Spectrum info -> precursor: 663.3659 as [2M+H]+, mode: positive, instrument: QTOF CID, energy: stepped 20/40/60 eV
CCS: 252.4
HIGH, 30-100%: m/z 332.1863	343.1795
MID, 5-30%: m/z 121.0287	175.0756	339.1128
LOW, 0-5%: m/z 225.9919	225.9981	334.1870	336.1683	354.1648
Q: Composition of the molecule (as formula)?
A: C19H25NO4
Q: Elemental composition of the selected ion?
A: C38H51N2O8+
Q: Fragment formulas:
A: 332.1863 C19H26NO4+; 175.0756 C11H11O2+; 121.0287 C7H5O2+
Q: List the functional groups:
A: carboxylic acid; amide; benzene ring
Q: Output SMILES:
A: O=C(O)CC1CCCN(C(=O)c2ccc(OCC3CC3)cc2)CC1
